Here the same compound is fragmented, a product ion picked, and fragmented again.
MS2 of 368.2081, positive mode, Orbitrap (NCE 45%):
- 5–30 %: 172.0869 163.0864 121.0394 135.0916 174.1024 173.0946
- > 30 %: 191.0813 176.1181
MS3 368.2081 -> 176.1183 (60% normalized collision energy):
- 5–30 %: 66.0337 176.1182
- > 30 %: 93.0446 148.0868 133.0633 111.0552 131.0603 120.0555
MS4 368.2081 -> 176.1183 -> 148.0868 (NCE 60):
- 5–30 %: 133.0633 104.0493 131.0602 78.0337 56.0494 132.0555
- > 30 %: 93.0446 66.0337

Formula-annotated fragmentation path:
C20H26N5O2+ -(C10H12N2O2)-> C10H14N3+ -(C2H4)-> C8H10N3+
1. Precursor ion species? [M+H]+
2. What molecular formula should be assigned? C20H25N5O2
3. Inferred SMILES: n1ccc(C(=O)Nc2cccnc2N2CCCCC2)cc1NC(=O)C(C)C
